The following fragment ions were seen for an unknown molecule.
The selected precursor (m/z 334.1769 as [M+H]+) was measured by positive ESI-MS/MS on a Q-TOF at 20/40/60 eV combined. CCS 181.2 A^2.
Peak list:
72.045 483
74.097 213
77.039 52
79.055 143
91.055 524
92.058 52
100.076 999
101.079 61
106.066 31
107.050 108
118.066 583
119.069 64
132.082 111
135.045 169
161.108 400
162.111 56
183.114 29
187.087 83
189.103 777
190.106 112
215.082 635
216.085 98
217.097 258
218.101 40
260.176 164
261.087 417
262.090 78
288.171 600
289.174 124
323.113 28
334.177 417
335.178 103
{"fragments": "288.171 C16H22N3O2+, 261.087 C13H13N2O4+, 215.082 C12H11N2O2+, 189.103 C11H13N2O+, 118.066 C8H8N+, 100.076 C5H10NO+, 91.055 C7H7+, 72.045 C3H6NO+", "formula": "C17H23N3O4", "rdbe": "8", "groups": "carboxylic acid, lactam, urea, benzene ring", "name": "2-{3-[(diethylcarbamoyl)amino]-2-oxopyrrolidin-1-yl}-2-phenylacetic acid", "smiles": "CCN(CC)C(=O)NC1CCN(C(C(=O)O)c2ccccc2)C1=O"}
